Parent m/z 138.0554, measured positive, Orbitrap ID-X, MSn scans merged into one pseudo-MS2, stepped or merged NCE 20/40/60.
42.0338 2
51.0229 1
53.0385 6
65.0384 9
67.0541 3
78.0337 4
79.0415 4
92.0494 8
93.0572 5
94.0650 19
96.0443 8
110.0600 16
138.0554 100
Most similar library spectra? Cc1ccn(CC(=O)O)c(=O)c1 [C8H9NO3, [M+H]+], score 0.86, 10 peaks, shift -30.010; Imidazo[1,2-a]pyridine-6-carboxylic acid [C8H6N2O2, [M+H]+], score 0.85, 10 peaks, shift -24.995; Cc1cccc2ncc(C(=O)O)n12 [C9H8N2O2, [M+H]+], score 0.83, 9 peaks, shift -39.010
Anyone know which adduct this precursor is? [M]+
What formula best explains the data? C7H8NO2+
Metabolite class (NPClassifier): Alkaloids / Nicotinic acid alkaloids
Structural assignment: C[n+]1cccc(C(=O)O)c1
Identify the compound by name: Trigonelline
Known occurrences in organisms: Coffea arabica, Schumanniophyton magnificum, Pisum sativum and 34 more
